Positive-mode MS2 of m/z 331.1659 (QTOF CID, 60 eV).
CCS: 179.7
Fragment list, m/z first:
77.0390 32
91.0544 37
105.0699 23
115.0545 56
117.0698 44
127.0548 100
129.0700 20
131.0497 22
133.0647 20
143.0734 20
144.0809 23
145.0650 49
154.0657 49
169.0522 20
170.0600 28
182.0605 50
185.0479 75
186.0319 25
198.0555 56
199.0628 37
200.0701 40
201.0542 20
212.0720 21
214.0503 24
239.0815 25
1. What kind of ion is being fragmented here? [M+H]+
2. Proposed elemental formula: C18H22N2O4
3. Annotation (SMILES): c1cc(Oc2cccc(OCC(O)CC)c2C)cc(C(=O)NC)n1
